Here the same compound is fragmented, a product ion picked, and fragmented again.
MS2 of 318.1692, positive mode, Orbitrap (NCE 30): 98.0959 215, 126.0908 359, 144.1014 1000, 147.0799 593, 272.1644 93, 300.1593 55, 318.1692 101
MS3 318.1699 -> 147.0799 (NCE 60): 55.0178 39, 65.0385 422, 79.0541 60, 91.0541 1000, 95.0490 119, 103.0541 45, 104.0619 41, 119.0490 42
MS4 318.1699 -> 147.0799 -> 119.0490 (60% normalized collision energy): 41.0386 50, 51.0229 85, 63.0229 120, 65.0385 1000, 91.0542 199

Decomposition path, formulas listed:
C18H24NO4+ -(C8H13NO3)-> C10H11O+ -(C2H4)-> C8H7O+
Adduct: [M+H]+
Formula: C18H23NO4
Smiles: CC1CC(C(=O)O)CN(C(=O)Cc2ccc3c(c2)CCCO3)C1
